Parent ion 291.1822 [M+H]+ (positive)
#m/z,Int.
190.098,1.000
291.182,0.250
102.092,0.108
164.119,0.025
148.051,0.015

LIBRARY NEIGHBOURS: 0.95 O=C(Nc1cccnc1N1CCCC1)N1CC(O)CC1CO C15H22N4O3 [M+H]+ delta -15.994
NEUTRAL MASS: 290.1743
FORMULA: C15H22N4O2
FRAGMENTS: 190.098 C10H12N3O+; 102.092 C5H12NO+
RDBE: 7
SMILES: O=C(Nc1cccnc1N1CCCC1)N1CCCC1CO
INSTRUMENT: Bruker timsTOF Pro 2
COLLISION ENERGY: 20 eV
CCS: 167.7
